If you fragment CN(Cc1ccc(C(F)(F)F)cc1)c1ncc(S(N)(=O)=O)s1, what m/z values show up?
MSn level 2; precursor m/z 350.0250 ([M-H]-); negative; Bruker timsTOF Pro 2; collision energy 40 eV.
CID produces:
strong (>30%): 111.998 190.983 77.966 134.945 78.974
medium (5-30%): 127.021 79.940 149.956
